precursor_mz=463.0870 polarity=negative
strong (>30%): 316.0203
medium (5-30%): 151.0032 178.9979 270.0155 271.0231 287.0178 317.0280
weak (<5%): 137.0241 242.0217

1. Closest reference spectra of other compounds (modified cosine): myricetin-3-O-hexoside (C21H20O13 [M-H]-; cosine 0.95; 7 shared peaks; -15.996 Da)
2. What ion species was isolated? [M-H]-
3. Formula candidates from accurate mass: C11H26ClN8O4PS2 (-0.4 ppm), C21H20O12 (-2.6 ppm), C17H31Cl2O6PS (-2.9 ppm), C11H22Cl2F4N6O5 (-4.8 ppm); 199 CHNOPSFCl formulas within 5 ppm
4. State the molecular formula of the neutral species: C21H20O12
5. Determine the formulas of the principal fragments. 317.0280 C15H9O8-; 316.0203 C15H8O8-; 287.0178 C14H7O7-; 271.0231 C14H7O6-; 270.0155 C14H6O6-; 151.0032 C7H3O4-
6. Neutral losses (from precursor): C6H10O4 (an anhydro-deoxyhexose) to 317.0280
7. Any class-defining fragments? 151.0032 = flavonoid A-ring RDA ion (1,3A-)
8. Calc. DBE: 12
9. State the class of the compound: Flavonoid glycosides
10. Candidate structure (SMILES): CC1OC(Oc2c(-c3cc(O)c(O)c(O)c3)oc3cc(O)cc(O)c3c2=O)C(O)C(O)C1O
11. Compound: Myricitrin
12. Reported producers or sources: Morella rubra, Vicia faba and 87 more
13. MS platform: Orbitrap ID-X
14. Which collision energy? NCE 45
